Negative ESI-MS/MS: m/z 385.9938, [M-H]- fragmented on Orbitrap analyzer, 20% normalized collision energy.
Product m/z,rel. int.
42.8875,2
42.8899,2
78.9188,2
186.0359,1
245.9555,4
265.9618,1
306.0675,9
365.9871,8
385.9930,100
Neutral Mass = 387.0019
Formula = C17H11BrFN3O2
Fragments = 365.9871 C17H9BrN3O2-, 306.0675 C17H9FN3O2-, 245.9555 C11H5BrNO-
Neutral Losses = FH (hydrogen fluoride) to 365.9871; BrH (hydrogen bromide) to 306.0675
Diagnostic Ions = 78.9188 = bromide
Rdbe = 13
Class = Organic oxygen compounds > Organooxygen compounds > Carbonyl compounds
Smiles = O=C(Nc1cccnc1)c1cc(C(=O)c2c(F)cccc2Br)c[nH]1
Name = ERK5-IN-2
